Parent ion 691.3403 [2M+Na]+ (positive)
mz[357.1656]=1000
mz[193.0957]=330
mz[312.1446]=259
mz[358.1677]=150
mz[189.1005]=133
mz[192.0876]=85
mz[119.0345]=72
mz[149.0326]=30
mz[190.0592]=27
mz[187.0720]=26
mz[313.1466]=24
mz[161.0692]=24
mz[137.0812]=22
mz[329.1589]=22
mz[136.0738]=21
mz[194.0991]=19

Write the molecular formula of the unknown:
C15H22N6O3
What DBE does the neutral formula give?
8
SMILES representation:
Cc1c(C(=O)NC(C)(C(N)=O)C(C)C)nnn1Cc1cc(C)no1
Identified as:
2,3-dimethyl-2-({5-methyl-1-[(3-methyl-1,2-oxazol-5-yl)methyl]-1H-1,2,3-triazol-4-yl}formamido)butanamide
Which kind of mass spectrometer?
Bruker timsTOF Pro 2
Which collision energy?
60 eV
CCS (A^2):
247.8
